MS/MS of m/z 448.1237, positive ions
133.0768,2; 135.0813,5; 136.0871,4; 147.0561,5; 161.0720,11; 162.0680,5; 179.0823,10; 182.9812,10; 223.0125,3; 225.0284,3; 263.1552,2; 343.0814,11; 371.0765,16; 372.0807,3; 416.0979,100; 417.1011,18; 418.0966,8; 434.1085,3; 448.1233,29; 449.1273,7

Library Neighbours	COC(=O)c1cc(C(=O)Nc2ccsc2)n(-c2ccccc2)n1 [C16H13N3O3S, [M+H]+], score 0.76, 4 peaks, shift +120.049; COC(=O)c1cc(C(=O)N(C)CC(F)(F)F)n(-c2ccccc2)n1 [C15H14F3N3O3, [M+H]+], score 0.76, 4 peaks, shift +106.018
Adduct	[M+H]+
Neutral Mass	447.1158
Formula	C21H26BrN3O3
Precursor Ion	C21H27BrN3O3+
Fragments	416.0979 C20H23BrN3O2+; 371.0765 C19H20BrN2O+; 182.9812 C8H8Br+; 179.0823 C9H11N2O2+; 161.0720 C9H9N2O+
Smiles	COC(=O)c1cc2n(n1)CCCC2NC(=O)C(C)(C)Cc1ccc(Br)c(C)c1
Instrument	Bruker timsTOF Pro 2
Collision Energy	stepped 20/40/60 eV
Ccs	191.1
